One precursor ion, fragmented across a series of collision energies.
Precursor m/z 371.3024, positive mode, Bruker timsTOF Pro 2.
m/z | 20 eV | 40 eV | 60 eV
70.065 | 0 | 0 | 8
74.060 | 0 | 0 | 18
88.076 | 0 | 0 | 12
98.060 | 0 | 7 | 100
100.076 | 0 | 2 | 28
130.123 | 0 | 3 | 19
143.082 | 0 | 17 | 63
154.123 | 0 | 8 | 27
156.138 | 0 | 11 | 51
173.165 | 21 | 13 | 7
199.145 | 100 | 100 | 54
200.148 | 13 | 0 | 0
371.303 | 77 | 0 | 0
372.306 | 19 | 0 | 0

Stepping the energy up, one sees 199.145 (C10H19N2O2+) lose its lead to 98.060 (C5H8NO+).
Ion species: [M+H]+. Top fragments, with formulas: 199.145 C10H19N2O2+; 173.165 C9H21N2O+; 156.138 C9H18NO+; 154.123 C9H16NO+; 143.082 C6H11N2O2+; 130.123 C7H16NO+; 100.076 C5H10NO+; 98.060 C5H8NO+. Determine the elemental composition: C19H38N4O3. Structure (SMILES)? C(=O)(NCC1CN(CC(C)C)CCO1)NCC1CN(CC(C)C)CCO1.
